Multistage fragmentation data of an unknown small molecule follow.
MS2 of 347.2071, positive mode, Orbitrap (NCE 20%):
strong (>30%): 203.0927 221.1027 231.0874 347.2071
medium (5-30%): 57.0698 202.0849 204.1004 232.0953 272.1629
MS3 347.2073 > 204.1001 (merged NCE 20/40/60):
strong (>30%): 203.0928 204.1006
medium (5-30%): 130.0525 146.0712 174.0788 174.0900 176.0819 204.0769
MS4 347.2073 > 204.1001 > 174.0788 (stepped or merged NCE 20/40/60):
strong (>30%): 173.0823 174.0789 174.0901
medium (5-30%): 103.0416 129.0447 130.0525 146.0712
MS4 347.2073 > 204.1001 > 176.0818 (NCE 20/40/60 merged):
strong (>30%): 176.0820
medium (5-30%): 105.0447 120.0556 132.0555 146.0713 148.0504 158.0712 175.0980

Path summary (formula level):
C18H27N4O3+ -(C8H15O2)-> C10H12N4O+ -(H2N2)-> C10H10N2O+
C18H27N4O3+ -(C8H15O2)-> C10H12N4O+ -(CH2N)-> C9H10N3O+
1. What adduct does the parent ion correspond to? [M+H]+
2. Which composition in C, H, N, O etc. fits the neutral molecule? C18H26N4O3
3. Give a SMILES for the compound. CCCCC(CC)C(=O)Nc1ccc(N2CCOCC2)c2nonc12
